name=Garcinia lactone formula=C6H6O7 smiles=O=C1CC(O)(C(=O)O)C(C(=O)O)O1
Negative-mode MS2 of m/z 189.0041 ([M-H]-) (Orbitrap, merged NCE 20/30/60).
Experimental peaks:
strong, > 30 %	73.0288 [C3H5O2-]; 83.0132 [C4H3O2-]; 99.0081 [C4H3O3-]; 127.0029 [C5H3O4-]; 189.0031 [C6H5O7-]
medium, 5–30 %	55.0183 [C3H3O-]; 57.0340 [C3H5O-]
weak, ≤ 5 %	41.0027 [C2HO-]; 43.0184 [C2H3O-]; 71.0132 [C3H3O2-]; 75.0081 [C2H3O3-]; 142.9978 [C5H3O5-]; 145.0133 [C5H5O5-]
